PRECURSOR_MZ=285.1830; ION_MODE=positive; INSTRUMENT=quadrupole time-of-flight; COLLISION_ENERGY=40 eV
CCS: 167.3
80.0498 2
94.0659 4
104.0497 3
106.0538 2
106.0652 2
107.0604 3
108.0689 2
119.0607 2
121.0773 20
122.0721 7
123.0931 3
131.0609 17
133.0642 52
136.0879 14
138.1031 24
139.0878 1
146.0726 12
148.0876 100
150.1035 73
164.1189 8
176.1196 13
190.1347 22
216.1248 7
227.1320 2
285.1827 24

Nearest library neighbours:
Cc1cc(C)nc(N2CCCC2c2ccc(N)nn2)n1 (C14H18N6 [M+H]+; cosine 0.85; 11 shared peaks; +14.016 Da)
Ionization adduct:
[M+H]+
Calculate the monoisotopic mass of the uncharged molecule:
284.1749
Composition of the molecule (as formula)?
C15H20N6
Which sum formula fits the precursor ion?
C15H21N6+
Annotate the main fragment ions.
190.1347 C11H16N3+, 150.1035 C8H12N3+, 148.0876 C8H10N3+, 138.1031 C7H12N3+, 136.0879 C7H10N3+, 133.0642 C7H7N3+, 131.0609 C8H7N2+, 121.0773 C7H9N2+
Structure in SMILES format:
CCc1cc(N2CCCC2c2ccc(N)nn2)nc(C)n1
